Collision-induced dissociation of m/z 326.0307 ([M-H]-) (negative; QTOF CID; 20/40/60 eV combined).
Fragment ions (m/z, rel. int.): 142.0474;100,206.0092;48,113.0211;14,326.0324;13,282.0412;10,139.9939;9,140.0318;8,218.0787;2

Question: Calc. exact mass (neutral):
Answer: 327.0377
Question: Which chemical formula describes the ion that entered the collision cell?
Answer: C14H10F2NO4S-
Question: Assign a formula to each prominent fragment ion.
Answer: 282.0412 C13H10F2NO2S-, 206.0092 C7H6F2NO2S-, 142.0474 C7H6F2N-, 140.0318 C7H4F2N-, 139.9939 C6H4O2S-, 113.0211 C6H3F2-
Question: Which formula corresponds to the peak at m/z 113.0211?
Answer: C6H3F2-
Question: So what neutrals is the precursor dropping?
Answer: CO2 (carbon dioxide) to 282.0412
Question: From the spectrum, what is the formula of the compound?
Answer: C14H11F2NO4S
Question: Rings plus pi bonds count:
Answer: 9
Question: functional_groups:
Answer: carboxylic acid; aniline nitrogen; sulfonamide; benzene ring; aryl fluoride
Question: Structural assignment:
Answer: O=C(O)c1cccc(S(=O)(=O)N(C)c2ccc(F)c(F)c2)c1
